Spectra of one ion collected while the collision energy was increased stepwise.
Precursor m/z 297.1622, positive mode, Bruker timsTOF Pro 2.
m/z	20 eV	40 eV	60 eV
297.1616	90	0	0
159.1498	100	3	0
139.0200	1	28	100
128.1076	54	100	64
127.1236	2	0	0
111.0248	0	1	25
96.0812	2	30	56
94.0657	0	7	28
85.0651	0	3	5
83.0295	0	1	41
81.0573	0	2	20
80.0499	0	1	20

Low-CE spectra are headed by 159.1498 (C8H19N2O+); high-CE spectra are headed by 139.0200 (C7H4FO2+).
{"adduct": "[M+H]+", "fragments": "159.1498 C8H19N2O+; 139.0200 C7H4FO2+; 128.1076 C7H14NO+; 111.0248 C6H4FO+; 96.0812 C6H10N+; 83.0295 C5H4F+; 81.0573 C5H7N+; 80.0499 C5H6N+", "formula": "C15H21FN2O3", "smiles": "COC1CC(CN(C)C(=O)c2ccc(F)cc2O)N(C)C1"}
